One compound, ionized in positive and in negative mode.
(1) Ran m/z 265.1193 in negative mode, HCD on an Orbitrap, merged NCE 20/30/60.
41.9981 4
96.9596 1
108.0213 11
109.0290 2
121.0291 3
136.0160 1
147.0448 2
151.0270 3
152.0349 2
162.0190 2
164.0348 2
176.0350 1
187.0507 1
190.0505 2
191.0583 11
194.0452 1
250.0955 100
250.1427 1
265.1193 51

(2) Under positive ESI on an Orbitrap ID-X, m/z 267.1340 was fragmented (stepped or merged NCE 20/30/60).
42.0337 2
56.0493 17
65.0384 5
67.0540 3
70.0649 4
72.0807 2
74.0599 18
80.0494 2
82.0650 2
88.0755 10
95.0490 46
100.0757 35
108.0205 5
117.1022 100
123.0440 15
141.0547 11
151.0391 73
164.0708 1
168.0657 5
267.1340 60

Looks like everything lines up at 266.1266 from 265.1193 as [M-H]-, 266.1267 from 267.1340 as [M+H]+ neutral.
Elemental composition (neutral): C13H18N2O4. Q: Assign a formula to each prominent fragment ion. from the [M+H]+ precursor, 151.0391 C8H7O3+; 117.1022 C5H13N2O+; 100.0757 C5H10NO+; 95.0490 C6H7O+; 74.0599 C3H8NO+. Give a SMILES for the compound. COc1ccc(O)c(C(=O)NCC2CNCCO2)c1. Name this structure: 2-hydroxy-5-methoxy-N-[(morpholin-2-yl)methyl]benzamide.
